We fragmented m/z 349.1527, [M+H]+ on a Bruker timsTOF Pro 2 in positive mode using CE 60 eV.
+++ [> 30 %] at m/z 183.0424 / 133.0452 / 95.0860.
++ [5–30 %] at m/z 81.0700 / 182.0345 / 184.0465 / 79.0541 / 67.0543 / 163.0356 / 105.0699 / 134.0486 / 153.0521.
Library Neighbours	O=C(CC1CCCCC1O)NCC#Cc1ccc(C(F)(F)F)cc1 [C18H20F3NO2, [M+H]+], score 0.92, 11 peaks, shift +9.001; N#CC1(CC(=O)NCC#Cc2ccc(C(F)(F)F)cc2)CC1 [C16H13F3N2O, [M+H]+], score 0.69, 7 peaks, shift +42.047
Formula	C19H19F3N2O
Rdbe	10
Smiles	N#CC1(CC(=O)NCC#Cc2ccc(C(F)(F)F)cc2)CCCCC1
